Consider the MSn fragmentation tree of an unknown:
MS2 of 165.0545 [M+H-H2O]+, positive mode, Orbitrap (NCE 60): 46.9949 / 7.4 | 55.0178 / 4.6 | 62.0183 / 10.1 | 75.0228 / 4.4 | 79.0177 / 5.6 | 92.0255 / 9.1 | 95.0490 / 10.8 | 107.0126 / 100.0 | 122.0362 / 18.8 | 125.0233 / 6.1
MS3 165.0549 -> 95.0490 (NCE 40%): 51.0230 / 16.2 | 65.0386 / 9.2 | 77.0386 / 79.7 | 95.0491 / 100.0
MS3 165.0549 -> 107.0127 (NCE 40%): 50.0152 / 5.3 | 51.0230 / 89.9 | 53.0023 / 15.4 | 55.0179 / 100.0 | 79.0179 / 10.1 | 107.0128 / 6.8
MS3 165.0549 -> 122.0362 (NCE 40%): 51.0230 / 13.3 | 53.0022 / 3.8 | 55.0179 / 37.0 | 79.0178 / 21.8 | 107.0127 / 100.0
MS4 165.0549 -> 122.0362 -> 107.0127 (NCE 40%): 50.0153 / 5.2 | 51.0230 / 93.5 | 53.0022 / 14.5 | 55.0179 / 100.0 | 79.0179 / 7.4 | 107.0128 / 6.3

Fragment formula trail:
C9H9O3+ -(C3H2O2)-> C6H7O+
C9H9O3+ -(C3H6O)-> C6H3O2+
C9H9O3+ -(C2H3O)-> C7H6O2+ -(CH3)-> C6H3O2+
- What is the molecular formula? C9H10O4
- Identify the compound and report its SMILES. C(=O)(O)c1c(OC)cccc1OC
- Give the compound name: 2,6-DIMETHOXYBENZOIC ACID
- Usual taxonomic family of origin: Hypoxidaceae
